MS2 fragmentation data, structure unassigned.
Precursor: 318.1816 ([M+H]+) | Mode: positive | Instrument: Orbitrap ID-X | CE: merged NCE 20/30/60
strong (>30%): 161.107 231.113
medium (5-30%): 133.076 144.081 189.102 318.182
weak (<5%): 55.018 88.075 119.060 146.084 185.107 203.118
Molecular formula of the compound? C17H23N3O3. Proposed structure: CC1(C)Nc2ccccc2N(CCC(=O)N2CCOCC2)C1=O.
